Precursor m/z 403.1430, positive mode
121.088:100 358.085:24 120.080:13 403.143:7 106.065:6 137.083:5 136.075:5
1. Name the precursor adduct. [M+H]+
2. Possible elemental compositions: C11H26N6O6S2 (+0.5 ppm), C19H22N4O4S (-1.1 ppm), C16H23FN4O5S (-4.0 ppm), C19H19FN4O5 (+4.4 ppm), C17H21F3N4O2S (+5.0 ppm); 84 CHNOPSFCl formulas within 5 ppm
3. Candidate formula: C19H22N4O4S
4. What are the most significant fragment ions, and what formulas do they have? 358.085 C17H16N3O4S+; 121.088 C8H11N+; 120.080 C8H10N+; 106.065 C7H8N+
5. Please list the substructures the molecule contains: amide, aniline nitrogen, sulfonamide, benzene ring, furan, pyrazole
6. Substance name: 5-{4-[ETHYL(PHENYL)SULFAMOYL]-5-METHYLFURAN-2-YL}-N,N-DIMETHYL-1H-PYRAZOLE-4-CARBOXAMIDE
7. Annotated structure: CCN(c1ccccc1)S(=O)(=O)c1cc(-c2[nH]ncc2C(=O)N(C)C)oc1C
8. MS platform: Orbitrap ID-X
9. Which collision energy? 20% (normalized)
